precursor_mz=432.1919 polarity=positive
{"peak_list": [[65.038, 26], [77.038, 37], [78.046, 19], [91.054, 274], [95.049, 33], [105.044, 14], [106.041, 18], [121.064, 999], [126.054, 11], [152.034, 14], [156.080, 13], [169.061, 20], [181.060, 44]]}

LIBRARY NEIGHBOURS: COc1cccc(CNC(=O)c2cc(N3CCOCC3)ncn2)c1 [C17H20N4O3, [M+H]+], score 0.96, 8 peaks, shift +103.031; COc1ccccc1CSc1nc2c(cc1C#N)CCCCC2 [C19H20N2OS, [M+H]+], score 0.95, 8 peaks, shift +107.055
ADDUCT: [M+H]+
FORMULA: C25H25N3O4
DIAGNOSTIC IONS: 91.054 = benzyl/tropylium; 77.038 = phenyl
SMILES: COc1cccc(COc2cn(C)c(C(=O)NCCc3c[nH]c4ccccc34)cc2=O)c1
INSTRUMENT: Orbitrap ID-X
COLLISION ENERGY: NCE 60%
